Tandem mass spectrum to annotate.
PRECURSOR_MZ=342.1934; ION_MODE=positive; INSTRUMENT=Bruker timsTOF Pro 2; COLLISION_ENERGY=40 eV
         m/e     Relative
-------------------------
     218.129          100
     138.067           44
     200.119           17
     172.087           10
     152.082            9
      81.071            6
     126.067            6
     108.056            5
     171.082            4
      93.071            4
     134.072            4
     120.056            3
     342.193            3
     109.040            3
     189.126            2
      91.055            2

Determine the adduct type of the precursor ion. [M+H]+
Neutral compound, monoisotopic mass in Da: 341.1852
Assign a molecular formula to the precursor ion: C18H24N5O2+
MS2 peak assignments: 218.129 C12H16N3O+, 200.119 C12H14N3+, 172.087 C10H10N3+, 152.082 C7H10N3O+, 138.067 C6H8N3O+, 126.067 C5H8N3O+, 108.056 C5H6N3+, 81.071 C6H9+
Assignment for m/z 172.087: C10H10N3+
The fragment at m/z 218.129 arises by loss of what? C6H8N2O
Give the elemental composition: C18H23N5O2
Total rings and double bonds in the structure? 10
Predicted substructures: alcohol, aniline nitrogen, pyrrolidine, pyrimidine
Q: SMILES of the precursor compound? OCc1ccnc(N2CC3CCCC3(c3nc(CC4CC4)no3)C2)n1
